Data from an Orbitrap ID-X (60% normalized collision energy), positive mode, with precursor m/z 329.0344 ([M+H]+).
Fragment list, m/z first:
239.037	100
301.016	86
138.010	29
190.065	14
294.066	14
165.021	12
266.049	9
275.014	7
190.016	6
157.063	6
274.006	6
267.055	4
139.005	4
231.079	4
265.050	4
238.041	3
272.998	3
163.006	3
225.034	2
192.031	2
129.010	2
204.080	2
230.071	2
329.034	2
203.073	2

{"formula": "C16H10Cl2N4", "smiles": "c1ccc(Cl)c(C2=NCc3nncn3-c3ccc(Cl)cc32)c1", "name": "1-Desmethyl Triazolam"}
